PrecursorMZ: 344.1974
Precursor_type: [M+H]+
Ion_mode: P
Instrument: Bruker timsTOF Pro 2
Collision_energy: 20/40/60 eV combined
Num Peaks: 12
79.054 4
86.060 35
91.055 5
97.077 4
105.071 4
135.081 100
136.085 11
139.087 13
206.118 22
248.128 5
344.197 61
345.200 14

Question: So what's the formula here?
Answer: C19H25N3O3
Question: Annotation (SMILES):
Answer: COc1ccc(CC(=O)N2CCOCC2c2c(C)n[nH]c2C)c(C)c1
